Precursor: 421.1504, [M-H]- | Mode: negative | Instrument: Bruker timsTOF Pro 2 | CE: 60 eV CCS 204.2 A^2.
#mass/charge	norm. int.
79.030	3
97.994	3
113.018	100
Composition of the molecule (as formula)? C18H26N6O2S2. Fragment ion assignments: 113.018 C4H5N2S-, 97.994 C3H2N2S-. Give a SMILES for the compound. Cc1cnc(NC(=O)NCC2CCCC(CNC(=O)Nc3ncc(C)s3)C2)s1.
